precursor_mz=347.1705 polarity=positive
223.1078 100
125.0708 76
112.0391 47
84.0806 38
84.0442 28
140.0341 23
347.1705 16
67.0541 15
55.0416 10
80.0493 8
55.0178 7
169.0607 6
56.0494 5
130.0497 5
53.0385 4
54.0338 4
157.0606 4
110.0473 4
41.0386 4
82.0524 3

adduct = [M+H]+
neutral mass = 346.1641
formula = C17H22N4O4
fragments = 223.1078 C11H15N2O3+, 125.0708 C6H9N2O+, 112.0391 C5H6NO2+
smiles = CCc1cnc(OC2CCN(C(=O)CN3C(=O)CCC3=O)CC2)nc1
instrument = Orbitrap ID-X, MSn scans merged into one pseudo-MS2
collision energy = merged NCE 20/30/40/60
